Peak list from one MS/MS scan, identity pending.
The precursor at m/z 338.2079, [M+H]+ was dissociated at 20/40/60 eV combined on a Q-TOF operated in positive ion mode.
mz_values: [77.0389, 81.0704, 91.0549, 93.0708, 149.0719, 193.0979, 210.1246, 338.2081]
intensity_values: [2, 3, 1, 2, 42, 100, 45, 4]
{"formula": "C17H27N3O4", "name": "rac-(5R,7S)-N-[4-(2-hydroxyethyl)oxan-4-yl]-1,5,7-trimethyl-1H,4H,5H,7H-pyrano[3,4-c]pyrazole-3-carboxamide", "smiles": "N(C(=O)c1nn(C)c2c1CC(C)OC2C)C1(CCO)CCOCC1"}
